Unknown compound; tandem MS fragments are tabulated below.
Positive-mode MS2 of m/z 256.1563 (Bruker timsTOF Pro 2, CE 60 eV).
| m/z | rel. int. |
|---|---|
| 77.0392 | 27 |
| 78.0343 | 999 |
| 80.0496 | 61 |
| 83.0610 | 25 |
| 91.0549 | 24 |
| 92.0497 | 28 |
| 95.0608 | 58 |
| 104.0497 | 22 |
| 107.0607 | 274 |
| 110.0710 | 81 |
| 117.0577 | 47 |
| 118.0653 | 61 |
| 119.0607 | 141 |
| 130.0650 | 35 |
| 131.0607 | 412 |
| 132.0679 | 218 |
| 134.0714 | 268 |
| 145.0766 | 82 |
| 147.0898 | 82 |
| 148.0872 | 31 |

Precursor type [M+H]+; M(neutral) = 256.1563 - 1.0073 = 255.1490 Da.
9 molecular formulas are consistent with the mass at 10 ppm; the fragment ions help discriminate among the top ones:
C11H18FN5O -2.0 ppm, 80%
C14H17N5 +2.5 ppm, 97%
C13H22ClN3 -4.7 ppm, 53%
C13H21NO4 +7.7 ppm, 41%
Selected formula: C14H17N5 (error +2.5 ppm, RDBE 9).
The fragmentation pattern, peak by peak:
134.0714 C7H8N3+, loss of C7H10N2
132.0679 C8H8N2+, loss of C6H10N3
131.0607 C8H7N2+, loss of C6H11N3
107.0607 C6H7N2+, loss of C8H11N3
78.0343 C5H4N+, loss of C9H14N4
The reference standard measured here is 6-methyl-N-[1-(pyridin-2-yl)pyrrolidin-3-yl]pyrimidin-4-amine, C14H17N5, Cc1cc(NC2CCN(c3ccccn3)C2)ncn1.
